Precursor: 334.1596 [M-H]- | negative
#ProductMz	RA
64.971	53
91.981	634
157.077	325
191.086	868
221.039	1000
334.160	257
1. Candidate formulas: C17H25N3O2S (+0.4 ppm), C17H22F5N (-1.1 ppm), C10H25N9S2 (-1.7 ppm); 36 CHNOPSFCl formulas within 10 ppm
2. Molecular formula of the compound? C17H25N3O2S
3. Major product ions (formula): 221.039 C10H9N2O2S-; 191.086 C7H15N2O2S-; 157.077 C10H9N2-; 91.981 CH2NO2S-; 64.971 HO2S-
4. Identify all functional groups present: sulfonamide; benzene ring; indole
5. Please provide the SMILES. CN(C1CCCCC1)S(=O)(=O)NCCc1c[nH]c2ccccc12
6. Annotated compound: [cyclohexyl(methyl)sulfamoyl][2-(1H-indol-3-yl)ethyl]amine
7. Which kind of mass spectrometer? Bruker timsTOF Pro 2
8. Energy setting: 20 eV
9. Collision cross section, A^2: 173.8
